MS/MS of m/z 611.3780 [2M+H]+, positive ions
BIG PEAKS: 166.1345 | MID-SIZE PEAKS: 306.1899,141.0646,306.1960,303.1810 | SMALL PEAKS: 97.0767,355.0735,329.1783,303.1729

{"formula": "C15H23N5O2", "fragments": "166.1345 C9H16N3+; 141.0646 C6H9N2O2+; 97.0767 C5H9N2+", "smiles": "Cc1cc(C2CCCN(C(=O)CN3CCCNC3=O)C2)[nH]n1", "instrument": "Bruker timsTOF Pro 2", "collision_energy": "40 eV", "ccs": "230.6"}
